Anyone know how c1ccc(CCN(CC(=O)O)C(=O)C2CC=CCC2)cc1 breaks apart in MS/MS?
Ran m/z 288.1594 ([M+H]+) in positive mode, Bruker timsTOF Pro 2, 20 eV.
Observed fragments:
| m/z | rel. int. |
|---|---|
| 79.055 | 3 |
| 81.071 | 25 |
| 105.071 | 17 |
| 109.065 | 3 |
| 134.097 | 8 |
| 180.103 | 100 |
| 288.160 | 10 |
Collision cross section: 163.0
